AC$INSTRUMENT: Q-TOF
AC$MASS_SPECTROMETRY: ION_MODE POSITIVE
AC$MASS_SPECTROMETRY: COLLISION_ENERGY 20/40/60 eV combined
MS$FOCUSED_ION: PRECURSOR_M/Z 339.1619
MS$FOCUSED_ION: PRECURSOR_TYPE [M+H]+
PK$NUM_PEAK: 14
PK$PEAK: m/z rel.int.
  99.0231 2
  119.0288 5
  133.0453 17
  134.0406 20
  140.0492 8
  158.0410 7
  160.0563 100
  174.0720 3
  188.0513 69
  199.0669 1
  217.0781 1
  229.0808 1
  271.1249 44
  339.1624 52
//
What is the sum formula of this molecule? C19H19FN4O. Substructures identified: amide, benzene ring, pyridine, piperidine, imidazole, aryl fluoride. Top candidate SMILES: Cc1cc(C(=O)N2CCCC(n3ccnc3)C2)c2ccc(F)cc2n1.
